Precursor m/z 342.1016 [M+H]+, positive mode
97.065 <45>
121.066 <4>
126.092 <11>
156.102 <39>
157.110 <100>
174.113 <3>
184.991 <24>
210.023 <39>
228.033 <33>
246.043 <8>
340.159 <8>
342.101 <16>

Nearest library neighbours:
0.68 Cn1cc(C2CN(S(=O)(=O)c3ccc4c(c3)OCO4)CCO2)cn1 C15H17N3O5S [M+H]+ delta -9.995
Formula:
C15H19NO6S
Product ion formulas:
246.043 C9H12NO5S+; 228.033 C9H10NO4S+; 210.023 C9H8NO3S+; 184.991 C7H5O4S+; 157.110 C8H15NO2+; 156.102 C8H14NO2+; 126.092 C7H12NO+; 97.065 C6H9O+
What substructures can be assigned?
carboxylic acid, sulfonamide, benzene ring, morpholine
Structure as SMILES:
O=C(O)c1ccccc1S(=O)(=O)N1CCOC2(CCOCC2)C1
MS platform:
Bruker timsTOF Pro 2
Energy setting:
20 eV
Collision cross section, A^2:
170.7
